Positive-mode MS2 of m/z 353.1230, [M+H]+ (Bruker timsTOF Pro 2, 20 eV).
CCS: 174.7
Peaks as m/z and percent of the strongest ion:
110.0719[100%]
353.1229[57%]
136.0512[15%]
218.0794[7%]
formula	C16H15F3N4O2
smiles	Cc1nnccc1NC(=O)NC1(c2cccc(OC(F)(F)F)c2)CC1
